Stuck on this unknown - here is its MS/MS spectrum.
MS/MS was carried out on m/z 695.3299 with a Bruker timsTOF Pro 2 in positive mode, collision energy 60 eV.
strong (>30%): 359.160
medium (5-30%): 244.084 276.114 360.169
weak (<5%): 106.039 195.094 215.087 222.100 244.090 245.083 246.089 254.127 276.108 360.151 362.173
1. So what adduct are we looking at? [2M+Na]+
2. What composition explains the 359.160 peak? C18H20N6NaO+
3. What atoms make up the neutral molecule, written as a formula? C18H20N6O
4. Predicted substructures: methoxy; tertiary amine; nitrile; pyridine; pyrrolidine
5. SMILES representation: COC1CC(c2nncn2C)N(Cc2cn3ccccc3c2C#N)C1
